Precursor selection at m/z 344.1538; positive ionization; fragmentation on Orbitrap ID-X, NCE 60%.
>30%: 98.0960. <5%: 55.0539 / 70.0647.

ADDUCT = [M+H]+
NEUTRAL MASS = 343.1467
PRECURSOR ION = C17H22N5OS+
FORMULA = C17H21N5OS
SMILES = CCOc1ccc(-c2nn3c(CN4CCCCC4)nnc3s2)cc1
